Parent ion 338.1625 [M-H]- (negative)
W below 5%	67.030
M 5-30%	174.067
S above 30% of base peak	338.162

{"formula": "C18H21N5O2", "fragments": "174.067 C9H8N3O-, 67.030 C3H3N2-", "groups": "alcohol; methoxy; benzene ring; imidazole; pyrimidine", "smiles": "COc1cccc2c(NC3CC(Cn4ccnc4)CC3O)ncnc12", "instrument": "Orbitrap ID-X", "collision_energy": "NCE 20%"}
